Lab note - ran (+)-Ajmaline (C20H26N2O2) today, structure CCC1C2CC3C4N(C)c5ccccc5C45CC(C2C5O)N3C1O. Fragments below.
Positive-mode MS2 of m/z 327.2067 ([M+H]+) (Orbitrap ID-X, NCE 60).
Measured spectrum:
m/z: 110.096 ab: 0.32, m/z: 144.081 ab: 1.00, m/z: 158.097 ab: 0.98, m/z: 170.097 ab: 0.20, m/z: 182.097 ab: 0.47, m/z: 184.112 ab: 0.24, m/z: 210.128 ab: 0.36, m/z: 327.208 ab: 0.25
